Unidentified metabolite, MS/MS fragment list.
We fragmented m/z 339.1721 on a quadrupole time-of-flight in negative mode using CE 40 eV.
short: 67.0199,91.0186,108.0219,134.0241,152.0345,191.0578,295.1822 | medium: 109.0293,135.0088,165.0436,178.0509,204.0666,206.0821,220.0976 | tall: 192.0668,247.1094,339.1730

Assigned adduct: [M-H]-. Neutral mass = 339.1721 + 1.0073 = 340.1794 Da.
My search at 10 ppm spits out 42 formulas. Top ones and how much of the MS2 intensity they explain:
C17H25FN2O4 -1.3 ppm, 100%
C20H24N2O3 +2.0 ppm, 100%
C14H25N6O2P +5.0 ppm, 100%
C13H21FN8O2 +6.5 ppm, 100%
C17H28N2O3S -7.9 ppm, 100%
Fragment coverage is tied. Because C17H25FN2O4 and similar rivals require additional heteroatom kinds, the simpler C20H24N2O3 is chosen (+2.0 ppm; RDBE 10).
Fragment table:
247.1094 C13H15N2O3-, loss of toluene (C7H8)
206.0821 C11H12NO3-, loss of C9H11N
192.0668 C10H10NO3-, loss of C10H13N
178.0509 C9H8NO3-, loss of C11H15N
109.0293 C6H5O2-, loss of C14H18N2O
The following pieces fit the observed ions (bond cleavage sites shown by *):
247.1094 *N1CCCC(CNC(=O)c2ccc(O)cc2O)C1
178.0509 *C(*)CNC(=O)c1ccc(O)cc1O
109.0293 *c1ccc(O)cc1O
What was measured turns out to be O=C(NCC1CCCN(Cc2ccccc2)C1)c1ccc(O)cc1O, i.e. C20H24N2O3.
